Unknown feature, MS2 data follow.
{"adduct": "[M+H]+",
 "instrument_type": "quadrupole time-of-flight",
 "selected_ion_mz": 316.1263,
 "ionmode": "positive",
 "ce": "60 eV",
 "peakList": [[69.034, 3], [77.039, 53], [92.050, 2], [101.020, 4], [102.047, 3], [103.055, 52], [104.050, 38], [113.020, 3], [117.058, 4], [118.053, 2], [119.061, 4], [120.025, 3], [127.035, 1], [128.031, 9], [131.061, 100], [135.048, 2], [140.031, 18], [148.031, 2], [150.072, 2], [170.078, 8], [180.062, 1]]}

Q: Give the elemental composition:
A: C17H15F2N3O
Q: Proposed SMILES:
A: CC(Cn1ncc2ccccc21)C(=O)Nc1ccc(F)cc1F
